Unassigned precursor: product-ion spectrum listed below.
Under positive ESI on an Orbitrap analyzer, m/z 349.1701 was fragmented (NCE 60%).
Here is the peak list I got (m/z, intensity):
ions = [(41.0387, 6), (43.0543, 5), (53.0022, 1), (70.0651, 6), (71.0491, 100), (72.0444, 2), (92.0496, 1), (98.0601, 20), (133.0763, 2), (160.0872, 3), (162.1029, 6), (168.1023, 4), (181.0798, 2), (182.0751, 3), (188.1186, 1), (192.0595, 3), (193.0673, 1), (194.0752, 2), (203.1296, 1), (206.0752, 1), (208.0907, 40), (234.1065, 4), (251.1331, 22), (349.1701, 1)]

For [M+H]+ the neutral molecule weighs 349.1701 - 1.0073 = 348.1628.
28 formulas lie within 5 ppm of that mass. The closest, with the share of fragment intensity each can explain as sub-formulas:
C14H25FN4O3S -0.9 ppm, 95%
C17H24N4O2S +2.4 ppm, 100%
C15H29N2O3PS -2.4 ppm, 96%
C16H29ClN2O2S -2.9 ppm, 91%
C16H26ClFN2O3 +3.5 ppm, 94%
Evidence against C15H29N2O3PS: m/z 162.1029 is matched only by C9H12N3+ from C17H24N4O2S.
Best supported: C17H24N4O2S, mass error +2.4 ppm, RDBE 8.
Main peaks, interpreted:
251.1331 C12H19N4S+, loss of C5H6O2
208.0907 C10H14N3S+, loss of C7H11NO2
168.1023 C9H14NO2+, loss of C8H11N3S
162.1029 C9H12N3+, loss of C8H13NO2S
98.0601 C5H8NO+, loss of C12H17N3OS
71.0491 C4H7O+, loss of C13H18N4OS
70.0651 C4H8N+, loss of C13H17N3O2S
43.0543 C3H7+, loss of C14H18N4O2S
41.0387 C3H5+, loss of C14H20N4O2S
Match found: C17H24N4O2S / CSc1nc(C2CC2)cc(N2CCN(C(=O)C3CCCO3)CC2)n1
